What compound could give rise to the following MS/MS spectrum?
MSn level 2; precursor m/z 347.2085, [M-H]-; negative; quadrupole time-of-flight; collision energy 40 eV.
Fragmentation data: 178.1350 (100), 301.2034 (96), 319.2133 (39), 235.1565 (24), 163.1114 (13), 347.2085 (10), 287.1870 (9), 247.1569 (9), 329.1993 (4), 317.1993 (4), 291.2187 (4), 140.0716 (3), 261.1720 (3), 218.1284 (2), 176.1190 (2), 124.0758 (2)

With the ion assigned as [M-H]-, the free molecule has mass 347.2085 + 1.0073 = 348.2158.
Got 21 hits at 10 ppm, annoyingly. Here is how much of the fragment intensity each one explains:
C18H28N4O3 -1.0 ppm, 100%
C12H29N8O2P +1.9 ppm, 100%
C11H25FN10O2 +3.4 ppm, 100%
Candidate C18H28N4O3 preferred (-1.0 ppm, RDBE 7); candidates such as C12H29N8O2P achieve the same coverage only with more heteroatom kinds.
Key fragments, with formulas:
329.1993 C18H25N4O2-, loss of water (H2O)
319.2133 C17H27N4O2-, loss of carbon monoxide (CO)
317.1993 C17H25N4O2-, loss of formaldehyde (CH2O)
301.2034 C17H25N4O-, loss of CH2O2
291.2187 C16H27N4O-, loss of C2O2
287.1870 C16H23N4O-, loss of C2H4O2
247.1569 C13H19N4O-, loss of C5H8O2
235.1565 C12H19N4O-, loss of C6H8O2
178.1350 C10H16N3-, loss of C8H11NO3
Which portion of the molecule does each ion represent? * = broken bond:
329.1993 *C1CCCCN(CC(=O)Nc2cc(C3CCCCC3)nn2C)C1=O
291.2187 *CCCCN(*)CC(=O)Nc1cc(C2CCCCC2)nn1C
287.1870 *CCCCN(*)CC(=O)Nc1cc(C2CCCCC2)nn1C
247.1569 *CN(*)CC(=O)Nc1cc(C2CCCCC2)nn1C
Record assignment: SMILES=Cn1nc(C2CCCCC2)cc1NC(=O)CN1CCCCC(O)C1=O; formula=C18H28N4O3
